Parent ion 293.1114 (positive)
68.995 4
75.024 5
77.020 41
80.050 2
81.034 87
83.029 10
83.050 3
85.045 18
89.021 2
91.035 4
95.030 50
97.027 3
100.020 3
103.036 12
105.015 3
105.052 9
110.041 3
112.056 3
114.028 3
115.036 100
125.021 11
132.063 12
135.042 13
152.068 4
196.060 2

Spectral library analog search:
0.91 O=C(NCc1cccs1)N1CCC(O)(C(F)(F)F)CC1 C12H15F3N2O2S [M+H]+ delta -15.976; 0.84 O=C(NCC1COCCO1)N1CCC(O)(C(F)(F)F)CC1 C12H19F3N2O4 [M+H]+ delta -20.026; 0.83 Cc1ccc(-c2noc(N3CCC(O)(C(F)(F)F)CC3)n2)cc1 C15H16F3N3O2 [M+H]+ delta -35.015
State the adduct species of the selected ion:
[M+H]+
Neutral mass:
292.1035
What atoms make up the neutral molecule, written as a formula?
C12H15F3N2O3
Annotate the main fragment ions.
115.036 C3H6F3O+, 95.030 C3H5F2O+, 77.020 C3H3F2+
Assigned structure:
O=C(NCc1ccco1)N1CCC(O)(C(F)(F)F)CC1
Instrument:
Bruker timsTOF Pro 2
CE:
60 eV
CCS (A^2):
161.0
